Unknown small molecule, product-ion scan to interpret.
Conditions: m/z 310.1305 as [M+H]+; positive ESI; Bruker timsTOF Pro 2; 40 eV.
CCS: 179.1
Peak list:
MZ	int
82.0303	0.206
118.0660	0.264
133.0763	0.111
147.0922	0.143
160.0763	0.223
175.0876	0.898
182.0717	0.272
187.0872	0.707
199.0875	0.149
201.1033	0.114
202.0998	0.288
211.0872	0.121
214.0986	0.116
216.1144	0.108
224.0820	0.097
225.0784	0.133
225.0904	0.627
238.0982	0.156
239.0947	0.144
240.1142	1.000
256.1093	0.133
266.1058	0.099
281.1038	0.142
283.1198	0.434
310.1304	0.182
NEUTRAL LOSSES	CHN (hydrogen cyanide) to 283.1198
FORMULA	C16H15N5O2
SMILES	Cc1noc2ncnc(Nc3ccc4c(c3)CCC(=O)N4C)c12
